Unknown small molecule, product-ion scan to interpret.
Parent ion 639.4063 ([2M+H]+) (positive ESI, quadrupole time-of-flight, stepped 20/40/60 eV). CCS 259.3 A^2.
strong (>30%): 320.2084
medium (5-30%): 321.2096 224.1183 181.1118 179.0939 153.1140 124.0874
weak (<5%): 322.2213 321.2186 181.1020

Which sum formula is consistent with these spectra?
C16H25N5O2
Inferred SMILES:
CC1CCC(NC(=O)N2CCN(c3cnn(C)c3)C(=O)C2)CC1
